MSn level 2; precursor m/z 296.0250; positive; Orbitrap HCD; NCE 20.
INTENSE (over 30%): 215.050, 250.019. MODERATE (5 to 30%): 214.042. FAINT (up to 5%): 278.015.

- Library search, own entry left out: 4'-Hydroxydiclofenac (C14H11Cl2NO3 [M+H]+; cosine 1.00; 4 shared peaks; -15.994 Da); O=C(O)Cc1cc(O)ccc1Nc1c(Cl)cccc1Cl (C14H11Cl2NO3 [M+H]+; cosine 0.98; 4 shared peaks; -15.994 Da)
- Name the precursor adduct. [M+H]+
- So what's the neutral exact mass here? 295.0167
- Determine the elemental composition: C14H11Cl2NO2
- Write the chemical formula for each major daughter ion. 250.019 C13H10Cl2N+, 215.050 C13H10ClN+, 214.042 C13H9ClN+
- Class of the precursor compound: Benzene and substituted derivatives / Halobenzenes
- Molecular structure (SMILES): O=C(O)Cc1ccccc1Nc1c(Cl)cccc1Cl
- Chemical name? diclofenac
